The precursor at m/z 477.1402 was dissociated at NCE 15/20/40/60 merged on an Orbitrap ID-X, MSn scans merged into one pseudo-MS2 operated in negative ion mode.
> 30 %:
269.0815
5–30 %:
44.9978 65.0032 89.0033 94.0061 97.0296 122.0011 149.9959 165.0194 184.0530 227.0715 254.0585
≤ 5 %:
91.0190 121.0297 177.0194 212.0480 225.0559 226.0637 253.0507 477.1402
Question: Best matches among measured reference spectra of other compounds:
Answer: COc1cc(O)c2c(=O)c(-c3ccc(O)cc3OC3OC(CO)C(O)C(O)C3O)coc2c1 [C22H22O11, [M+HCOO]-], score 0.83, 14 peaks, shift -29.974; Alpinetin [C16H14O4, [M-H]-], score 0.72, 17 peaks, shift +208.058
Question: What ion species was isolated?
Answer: [M+HCOO]-
Question: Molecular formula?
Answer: C22H24O9
Question: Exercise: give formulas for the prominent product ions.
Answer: 269.0815 C16H13O4-, 254.0585 C15H10O4-, 165.0194 C8H5O4-, 94.0061 C5H2O2-, 65.0032 C4HO-
Question: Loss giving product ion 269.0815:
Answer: C7H12O7
Question: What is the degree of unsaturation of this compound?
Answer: 11
Question: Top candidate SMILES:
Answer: COc1cc(OC2OC(CO)C(O)C(O)C2O)cc2c1C(=O)CC(c1ccccc1)O2
Question: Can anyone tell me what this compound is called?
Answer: 5-MethoxyPinocembroside
